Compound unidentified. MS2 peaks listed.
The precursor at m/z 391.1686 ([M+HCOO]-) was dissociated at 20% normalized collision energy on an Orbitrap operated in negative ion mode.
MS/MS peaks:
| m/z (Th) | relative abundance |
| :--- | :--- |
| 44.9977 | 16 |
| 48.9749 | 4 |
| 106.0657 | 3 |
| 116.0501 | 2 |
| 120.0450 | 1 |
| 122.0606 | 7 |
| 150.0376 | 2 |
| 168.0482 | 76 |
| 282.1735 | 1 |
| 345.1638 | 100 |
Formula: C19H26N2O2S
Smiles: C1C2CC(C1NC(=O)Nc1ccccc1C[S+](C)[O-])C1CCCC21
